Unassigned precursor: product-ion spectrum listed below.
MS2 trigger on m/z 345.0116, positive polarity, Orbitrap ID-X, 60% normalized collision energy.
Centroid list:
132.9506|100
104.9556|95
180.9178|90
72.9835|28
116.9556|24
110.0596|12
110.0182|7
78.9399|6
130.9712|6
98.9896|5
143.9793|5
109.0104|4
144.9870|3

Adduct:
[M+H]+
Molecular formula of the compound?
C13H13ClN2O3S2
Proper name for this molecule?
4-({1-[(5-chlorothiophen-2-yl)sulfonyl]azetidin-3-yl}oxy)-2-methylpyridine
Molecular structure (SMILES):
c1cc(OC2CN(S(=O)(=O)c3ccc(Cl)s3)C2)cc(C)n1
